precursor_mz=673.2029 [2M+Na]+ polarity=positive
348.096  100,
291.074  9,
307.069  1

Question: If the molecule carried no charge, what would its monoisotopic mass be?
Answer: 325.1063
Question: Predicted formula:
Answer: C17H15N3O4
Question: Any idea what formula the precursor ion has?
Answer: C34H30N6NaO8+
Question: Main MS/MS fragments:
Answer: 348.096 C17H15N3NaO4+
Question: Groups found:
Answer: ester; benzene ring
Question: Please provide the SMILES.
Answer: Cc1nonc1COC(=O)c1nc(-c2ccccc2)oc1C1CC1
Question: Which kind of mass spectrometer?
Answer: Bruker timsTOF Pro 2
Question: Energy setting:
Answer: 20/40/60 eV combined
Question: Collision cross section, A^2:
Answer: 246.0
